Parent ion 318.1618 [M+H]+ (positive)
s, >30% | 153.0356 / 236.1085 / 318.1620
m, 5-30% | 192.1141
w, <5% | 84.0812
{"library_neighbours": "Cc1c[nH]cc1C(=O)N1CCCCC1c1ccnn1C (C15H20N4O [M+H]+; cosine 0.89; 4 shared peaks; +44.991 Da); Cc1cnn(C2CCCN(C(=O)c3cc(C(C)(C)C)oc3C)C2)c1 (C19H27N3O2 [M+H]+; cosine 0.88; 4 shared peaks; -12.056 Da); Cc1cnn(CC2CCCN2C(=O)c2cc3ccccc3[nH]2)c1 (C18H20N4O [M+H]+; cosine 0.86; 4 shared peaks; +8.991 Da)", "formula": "C17H20FN3O2", "fragments": "236.1085 C13H15FNO2+; 153.0356 C8H6FO2+; 84.0812 C5H10N+", "name": "1-(2-fluoro-4-methoxybenzoyl)-3-(4-methyl-1H-pyrazol-1-yl)piperidine", "smiles": "COc1ccc(C(=O)N2CCCC(n3cc(C)cn3)C2)c(F)c1", "instrument": "Bruker timsTOF Pro 2", "collision_energy": "20 eV", "ccs": "171.8"}
